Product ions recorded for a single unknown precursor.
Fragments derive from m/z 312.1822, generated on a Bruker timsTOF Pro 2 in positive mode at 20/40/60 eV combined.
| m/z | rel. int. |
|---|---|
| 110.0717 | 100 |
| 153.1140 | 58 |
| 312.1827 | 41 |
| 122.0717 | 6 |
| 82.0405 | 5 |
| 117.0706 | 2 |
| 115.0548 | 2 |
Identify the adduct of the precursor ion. [M+H]+
Write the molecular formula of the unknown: C17H21N5O
Molecular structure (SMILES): C=C(CNC(=O)N(C)Cc1nnc2n1CCC2)c1ccccc1
